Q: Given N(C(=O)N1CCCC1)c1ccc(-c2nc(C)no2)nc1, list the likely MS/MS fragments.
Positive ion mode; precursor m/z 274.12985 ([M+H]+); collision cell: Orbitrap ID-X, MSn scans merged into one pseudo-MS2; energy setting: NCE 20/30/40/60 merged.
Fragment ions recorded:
# 5-30%
72.08072 [C4H10N+],82.02867 [C4H4NO+],119.02394 [C6H3N2O+],190.09747 [C10H12N3O+],274.13040 [C13H16N5O2+]
# >30%
137.03450,165.02951,203.05646 [C9H7N4O2+]
